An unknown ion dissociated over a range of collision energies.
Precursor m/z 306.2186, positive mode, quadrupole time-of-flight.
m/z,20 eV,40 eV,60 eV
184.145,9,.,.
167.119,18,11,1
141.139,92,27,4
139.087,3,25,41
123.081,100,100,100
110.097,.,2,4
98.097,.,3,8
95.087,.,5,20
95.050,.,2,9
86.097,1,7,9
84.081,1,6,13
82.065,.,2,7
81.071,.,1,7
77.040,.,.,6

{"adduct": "[M+H]+", "formula": "C17H27N3O2", "smiles": "C1CCN(C(=O)NC(C)c2cc(C)oc2C)CCN1C1CC1"}
